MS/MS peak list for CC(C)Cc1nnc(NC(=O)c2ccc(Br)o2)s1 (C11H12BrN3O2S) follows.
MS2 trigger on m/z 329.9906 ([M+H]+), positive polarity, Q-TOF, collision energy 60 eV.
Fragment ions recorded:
[116.9337, 48] <C3H2Br+>|[144.9283, 9] <C4H2BrO+>|
[172.9235, 100] <C5H2BrO2+>
CCS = 166.3
